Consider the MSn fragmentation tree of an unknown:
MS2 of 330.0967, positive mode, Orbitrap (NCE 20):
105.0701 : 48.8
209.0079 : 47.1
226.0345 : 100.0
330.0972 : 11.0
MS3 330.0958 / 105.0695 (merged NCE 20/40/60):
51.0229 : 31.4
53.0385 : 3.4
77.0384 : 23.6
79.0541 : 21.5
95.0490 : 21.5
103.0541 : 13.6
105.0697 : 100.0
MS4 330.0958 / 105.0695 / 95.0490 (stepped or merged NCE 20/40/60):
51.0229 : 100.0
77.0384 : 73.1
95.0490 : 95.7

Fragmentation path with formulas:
C18H17FNO2S+, minus C10H8FNO2S gives C8H9+
ADDUCT: [M+H]+
FORMULA: C18H16FNO2S
SMILES: COc1c(C(=O)NC(C)c2ccccc2)sc2cccc(F)c12
